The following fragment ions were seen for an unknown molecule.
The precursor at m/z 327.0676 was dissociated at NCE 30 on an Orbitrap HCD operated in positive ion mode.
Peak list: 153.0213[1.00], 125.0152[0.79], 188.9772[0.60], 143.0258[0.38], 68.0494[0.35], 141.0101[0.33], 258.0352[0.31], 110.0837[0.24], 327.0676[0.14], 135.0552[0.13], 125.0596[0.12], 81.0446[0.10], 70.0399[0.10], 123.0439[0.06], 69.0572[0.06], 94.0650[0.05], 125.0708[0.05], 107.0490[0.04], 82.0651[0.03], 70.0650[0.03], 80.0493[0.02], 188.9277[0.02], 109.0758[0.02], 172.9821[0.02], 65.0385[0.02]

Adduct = [M+H]+
Neutral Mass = 326.0604
Diagnostic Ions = 125.0152 = chlorobenzyl, 70.0650 = pyrrolinium (proline/pyrrolidine immonium)
Formula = C13H15ClN4O2S
Rdbe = 8
Groups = sulfonamide; benzene ring; pyrrolidine; aryl chloride
Smiles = O=S(=O)(c1cc(Cl)ccc1C)N1CCC(n2ccnn2)C1
